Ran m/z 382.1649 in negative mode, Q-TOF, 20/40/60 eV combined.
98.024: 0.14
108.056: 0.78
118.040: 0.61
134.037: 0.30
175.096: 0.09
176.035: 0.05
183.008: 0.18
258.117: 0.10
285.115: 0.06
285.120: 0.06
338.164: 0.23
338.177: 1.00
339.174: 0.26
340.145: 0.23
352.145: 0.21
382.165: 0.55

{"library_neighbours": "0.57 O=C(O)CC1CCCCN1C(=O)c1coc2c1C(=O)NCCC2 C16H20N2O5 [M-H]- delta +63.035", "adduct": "[M+HCOO]-", "formula": "C17H19N7O", "precursor_ion": "C18H20N7O3-", "smiles": "O=C(c1ccc2nncn2c1)N1CCCC1Cn1cc(C2CC2)nn1"}
